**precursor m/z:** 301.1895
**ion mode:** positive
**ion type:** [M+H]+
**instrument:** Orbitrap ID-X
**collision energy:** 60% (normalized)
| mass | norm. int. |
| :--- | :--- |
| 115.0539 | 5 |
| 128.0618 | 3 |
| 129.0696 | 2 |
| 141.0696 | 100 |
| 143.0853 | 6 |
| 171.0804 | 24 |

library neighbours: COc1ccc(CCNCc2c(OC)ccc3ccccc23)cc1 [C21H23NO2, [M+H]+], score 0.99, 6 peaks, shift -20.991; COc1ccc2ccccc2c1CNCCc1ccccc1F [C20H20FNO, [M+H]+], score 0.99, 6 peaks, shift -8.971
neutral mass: 300.1838
formula: C18H24N2O2
precursor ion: C18H25N2O2+
fragments: 171.0804 C12H11O+, 143.0853 C11H11+, 141.0696 C11H9+, 115.0539 C9H7+
smiles: COc1ccc2ccccc2c1CNCCN1CCOCC1
